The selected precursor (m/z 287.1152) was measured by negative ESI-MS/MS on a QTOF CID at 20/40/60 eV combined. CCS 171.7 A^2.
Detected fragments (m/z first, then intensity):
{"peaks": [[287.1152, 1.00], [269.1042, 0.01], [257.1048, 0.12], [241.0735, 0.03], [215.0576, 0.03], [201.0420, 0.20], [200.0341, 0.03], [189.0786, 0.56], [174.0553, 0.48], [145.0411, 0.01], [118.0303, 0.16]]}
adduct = [M-H]-
formula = C14H16N4O3
smiles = COc1ccccc1-c1nnc(NC(=O)C2CCOC2)[nH]1
